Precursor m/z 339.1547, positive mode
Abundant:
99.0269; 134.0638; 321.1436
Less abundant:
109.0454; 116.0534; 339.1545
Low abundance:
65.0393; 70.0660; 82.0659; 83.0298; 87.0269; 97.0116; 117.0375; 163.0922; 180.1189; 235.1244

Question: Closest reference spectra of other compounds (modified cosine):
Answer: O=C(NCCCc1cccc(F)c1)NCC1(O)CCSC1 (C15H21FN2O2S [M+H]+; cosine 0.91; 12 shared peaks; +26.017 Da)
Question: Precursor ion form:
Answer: [M+H]+
Question: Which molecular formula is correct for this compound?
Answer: C17H23FN2O2S
Question: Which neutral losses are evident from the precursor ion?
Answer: H2O (water) to 321.1436
Question: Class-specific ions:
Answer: 109.0454 = fluorobenzyl
Question: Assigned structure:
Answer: O=C(NCC1(O)CCSC1)NCC1(c2ccc(F)cc2)CCC1
Question: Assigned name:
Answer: 3-{[1-(4-fluorophenyl)cyclobutyl]methyl}-1-[(3-hydroxythiolan-3-yl)methyl]urea
Question: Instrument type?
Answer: Bruker timsTOF Pro 2
Question: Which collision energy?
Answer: stepped 20/40/60 eV
Question: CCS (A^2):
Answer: 176.1
